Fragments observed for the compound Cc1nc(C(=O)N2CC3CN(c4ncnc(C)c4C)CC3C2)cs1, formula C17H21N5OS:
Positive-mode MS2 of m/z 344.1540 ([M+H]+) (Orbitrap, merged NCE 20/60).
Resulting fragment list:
(344.1535 100) [C17H22N5OS+]
(144.0113 58)
(126.0006 18) [C5H4NOS+]
(174.1028 6) [C10H12N3+]
(136.0868 5) [C7H10N3+]
(109.0758 3) [C6H9N2+]
(44.0493 2) [C2H6N+]
(128.0162 2) [C5H6NOS+]
